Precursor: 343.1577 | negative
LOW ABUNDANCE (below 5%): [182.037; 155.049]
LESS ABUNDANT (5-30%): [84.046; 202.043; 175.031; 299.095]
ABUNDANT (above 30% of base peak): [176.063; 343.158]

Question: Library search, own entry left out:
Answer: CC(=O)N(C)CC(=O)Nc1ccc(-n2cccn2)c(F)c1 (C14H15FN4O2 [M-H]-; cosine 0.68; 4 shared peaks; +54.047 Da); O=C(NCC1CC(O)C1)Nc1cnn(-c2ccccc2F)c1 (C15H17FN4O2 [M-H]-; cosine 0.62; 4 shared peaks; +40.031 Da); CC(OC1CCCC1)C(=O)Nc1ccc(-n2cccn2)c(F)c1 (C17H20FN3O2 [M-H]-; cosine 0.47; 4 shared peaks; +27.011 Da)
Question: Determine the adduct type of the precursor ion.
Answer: [M-H]-
Question: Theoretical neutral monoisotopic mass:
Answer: 344.1649
Question: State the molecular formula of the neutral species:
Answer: C18H21FN4O2
Question: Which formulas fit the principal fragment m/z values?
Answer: 202.043 C10H5FN3O-, 176.063 C9H7FN3-, 84.046 C4H6NO-
Question: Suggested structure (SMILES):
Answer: CC(C)C(C(=O)Nc1ccc(-n2cccn2)c(F)c1)N1CCCC1=O
Question: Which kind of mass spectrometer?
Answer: Bruker timsTOF Pro 2
Question: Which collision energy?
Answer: 40 eV
Question: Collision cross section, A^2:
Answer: 187.2
